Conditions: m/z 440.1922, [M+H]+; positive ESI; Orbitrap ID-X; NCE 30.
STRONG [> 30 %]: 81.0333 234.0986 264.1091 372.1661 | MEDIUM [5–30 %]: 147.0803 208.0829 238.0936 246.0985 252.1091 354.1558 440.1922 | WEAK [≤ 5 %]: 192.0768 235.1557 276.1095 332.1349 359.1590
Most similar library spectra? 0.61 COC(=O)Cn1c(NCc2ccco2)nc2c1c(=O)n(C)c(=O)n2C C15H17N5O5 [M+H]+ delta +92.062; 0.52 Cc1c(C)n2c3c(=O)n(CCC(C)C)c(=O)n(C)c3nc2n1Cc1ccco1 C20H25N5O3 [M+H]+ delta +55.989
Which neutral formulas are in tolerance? C22H25N5O5 (-1.5 ppm), C17H25F4N5O4 (+1.5 ppm), C21H28F2N3O3P (+2.9 ppm), C15H22F5N9O (-4.2 ppm), C26H25N5S (+4.2 ppm); 74 CHNOPSFCl formulas within 5 ppm
Which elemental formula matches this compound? C22H25N5O5
Annotate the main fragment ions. 372.1661 C18H22N5O4+; 354.1558 C18H20N5O3+; 264.1091 C11H14N5O3+; 246.0985 C11H12N5O2+; 234.0986 C10H12N5O2+; 208.0829 C8H10N5O2+; 147.0803 C10H11O+; 81.0333 C5H5O+
List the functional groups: alcohol, benzene ring, furan, imidazole, pyrimidine
Propose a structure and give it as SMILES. Cc1ccccc1OCC(O)Cn1c(NCc2ccco2)nc2c1c(=O)n(C)c(=O)n2C
